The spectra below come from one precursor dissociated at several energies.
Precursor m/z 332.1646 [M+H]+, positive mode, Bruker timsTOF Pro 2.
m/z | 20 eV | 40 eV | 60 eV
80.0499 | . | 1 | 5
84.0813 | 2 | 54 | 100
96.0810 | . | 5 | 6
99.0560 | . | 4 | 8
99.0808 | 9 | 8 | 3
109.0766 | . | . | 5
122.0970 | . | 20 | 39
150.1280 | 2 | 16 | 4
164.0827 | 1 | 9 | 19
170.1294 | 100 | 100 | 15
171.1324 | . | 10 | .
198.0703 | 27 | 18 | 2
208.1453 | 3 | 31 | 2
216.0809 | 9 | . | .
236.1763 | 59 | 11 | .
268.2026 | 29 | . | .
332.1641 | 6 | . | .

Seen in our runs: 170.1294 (C8H16N3O+) tops the low-energy scan, 84.0813 (C5H10N+) tops the high-energy scan.
FRAGMENTS	198.0703 C8H12N3OS+, 170.1294 C8H16N3O+, 122.0970 C8H12N+, 84.0813 C5H10N+
FORMULA	C14H25N3O4S
SMILES	COCC1(S(=O)(=O)N2CCCC(N3CCNC3=O)C2)CCC1
